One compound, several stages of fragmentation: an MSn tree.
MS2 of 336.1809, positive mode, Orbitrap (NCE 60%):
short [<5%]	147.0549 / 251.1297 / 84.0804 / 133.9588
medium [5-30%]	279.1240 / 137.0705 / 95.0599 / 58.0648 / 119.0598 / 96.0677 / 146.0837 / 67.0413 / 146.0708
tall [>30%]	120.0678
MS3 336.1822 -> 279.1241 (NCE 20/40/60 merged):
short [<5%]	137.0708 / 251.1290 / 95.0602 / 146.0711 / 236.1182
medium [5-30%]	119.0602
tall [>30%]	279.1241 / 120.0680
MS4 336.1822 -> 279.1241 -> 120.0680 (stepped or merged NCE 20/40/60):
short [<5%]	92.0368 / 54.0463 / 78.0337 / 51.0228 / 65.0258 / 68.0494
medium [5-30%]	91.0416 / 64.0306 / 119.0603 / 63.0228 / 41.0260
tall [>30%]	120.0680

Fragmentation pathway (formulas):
C19H22N5O+ -(C3H7N)-> C16H15N4O+ -(C9H7N2O)-> C7H8N2+
Adduct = [M+H]+
Formula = C19H21N5O
Smiles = Cc1cccc(-c2noc(-c3ccc(N4CCN(C)CC4)nc3)n2)c1
Name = 1-METHYL-4-{5-[3-(3-METHYLPHENYL)-1,2,4-OXADIAZOL-5-YL]PYRIDIN-2-YL}PIPERAZINE
